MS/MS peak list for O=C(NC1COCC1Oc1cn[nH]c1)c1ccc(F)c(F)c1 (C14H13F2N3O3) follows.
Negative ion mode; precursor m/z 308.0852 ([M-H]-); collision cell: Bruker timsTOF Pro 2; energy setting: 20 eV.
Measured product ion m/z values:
[69.009, 5], [87.997, 2], [156.027, 100], [212.053, 3], [218.034, 3], [220.089, 7], [308.085, 60]
Ion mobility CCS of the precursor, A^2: 173.8
